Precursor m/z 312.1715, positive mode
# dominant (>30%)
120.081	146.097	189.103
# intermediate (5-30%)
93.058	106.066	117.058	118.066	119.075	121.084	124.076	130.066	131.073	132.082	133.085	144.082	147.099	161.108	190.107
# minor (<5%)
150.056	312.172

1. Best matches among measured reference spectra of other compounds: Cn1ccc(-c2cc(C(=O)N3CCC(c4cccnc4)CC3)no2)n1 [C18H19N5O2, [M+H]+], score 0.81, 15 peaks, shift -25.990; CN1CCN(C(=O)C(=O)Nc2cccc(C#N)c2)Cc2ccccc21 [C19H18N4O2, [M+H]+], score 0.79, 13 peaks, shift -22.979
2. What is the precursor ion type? [M+H]+
3. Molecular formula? C18H21N3O2
4. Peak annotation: 189.103 C11H13N2O+, 146.097 C10H12N+, 132.082 C9H10N+, 131.073 C9H9N+, 120.081 C8H10N+
5. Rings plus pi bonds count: 10
6. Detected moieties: amide; pyridine; piperidine
7. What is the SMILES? O=C(c1noc2c1CCCC2)N1CCCC(c2ccncc2)C1
8. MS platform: Bruker timsTOF Pro 2
9. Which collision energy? 40 eV
10. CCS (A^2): 179.5
